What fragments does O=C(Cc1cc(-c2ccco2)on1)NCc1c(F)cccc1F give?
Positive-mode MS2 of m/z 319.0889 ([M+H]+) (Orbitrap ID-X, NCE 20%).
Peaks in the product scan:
large [>30%]: 127.0350
medium [5-30%]: 144.0616	302.0626	319.0889
small [<5%]: 166.0496	176.0341	274.0676
